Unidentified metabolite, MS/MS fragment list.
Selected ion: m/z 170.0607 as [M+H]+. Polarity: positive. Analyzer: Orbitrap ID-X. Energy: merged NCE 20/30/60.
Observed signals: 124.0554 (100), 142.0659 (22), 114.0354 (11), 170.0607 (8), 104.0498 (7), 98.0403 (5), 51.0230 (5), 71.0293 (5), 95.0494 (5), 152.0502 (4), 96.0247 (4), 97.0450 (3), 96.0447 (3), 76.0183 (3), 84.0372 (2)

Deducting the [M+H]+ adduct from the precursor gives 170.0607 - 1.0073 = 169.0534 Da.
Formula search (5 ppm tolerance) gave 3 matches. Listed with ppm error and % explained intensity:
C3H9ClFN5 +2.2 ppm, 0%
C8H8FNO2 -2.9 ppm, 78%
C11H7NO +3.9 ppm, 4%
C8H8FNO2 explains m/z 124.0554 as C7H7FN+, a fragment for which C11H7NO has no subformula.
Highest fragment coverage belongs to C8H8FNO2, which deviates by -2.9 ppm and has RDBE 5.
What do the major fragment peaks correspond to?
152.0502 C8H7FNO+, loss of water (H2O)
142.0659 C7H9FNO+, loss of carbon monoxide (CO)
124.0554 C7H7FN+, loss of formic acid (or H2O + CO) (CH2O2)
104.0498 C7H6N+, loss of CH3FO2
98.0403 C5H5FN+, loss of C3H4O2
96.0247 C5H3FN+, loss of C3H6O2 (methyl acetate or propionic acid)
These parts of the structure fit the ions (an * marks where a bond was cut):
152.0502 *C(=O)C(C)c1ncccc1F
124.0554 *C(C)c1ncccc1F
104.0498 *c1cccnc1C(*)C
98.0403 *c1ncccc1F
Structure: CC(C(=O)O)c1ncccc1F (C8H8FNO2).
